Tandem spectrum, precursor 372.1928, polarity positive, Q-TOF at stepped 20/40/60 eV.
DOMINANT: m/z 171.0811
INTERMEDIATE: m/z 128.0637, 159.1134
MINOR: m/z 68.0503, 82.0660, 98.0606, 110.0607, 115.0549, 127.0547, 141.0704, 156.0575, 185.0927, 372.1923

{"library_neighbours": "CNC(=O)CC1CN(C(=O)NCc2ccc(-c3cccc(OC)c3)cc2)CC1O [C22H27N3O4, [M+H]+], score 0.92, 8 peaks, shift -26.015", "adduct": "[M+H]+", "neutral_mass": "371.1845", "formula": "C20H25N3O4", "fragments": "171.0811 C12H11O+, 159.1134 C7H15N2O2+, 128.0637 C10H8+", "smiles": "c1ccc2c(OC)cc(CNC(=O)N3CC(O)C(CC(=O)NC)C3)cc2c1"}
